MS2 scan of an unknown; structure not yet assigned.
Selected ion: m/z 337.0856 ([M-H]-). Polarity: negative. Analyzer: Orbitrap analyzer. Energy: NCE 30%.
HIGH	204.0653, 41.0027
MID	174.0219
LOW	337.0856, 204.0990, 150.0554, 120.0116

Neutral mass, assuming [M-H]-: 337.0856 + 1.0073 = 338.0929 Da.
Of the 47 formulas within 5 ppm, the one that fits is C15H18N2O5S (-2.3 ppm, RDBE 8).
Candidate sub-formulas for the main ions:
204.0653 C11H10NO3-, loss of C4H7NO2S
174.0219 C6H8NO3S-, loss of C9H9NO2
120.0116 C3H6NO2S-, loss of C12H11NO3
41.0027 C2HO-, loss of C13H16N2O4S
Verdict: COC(=O)c1ccc(NC(=O)C2CN(S(=O)(=O)C3CC3)C2)cc1 (formula C15H18N2O5S).
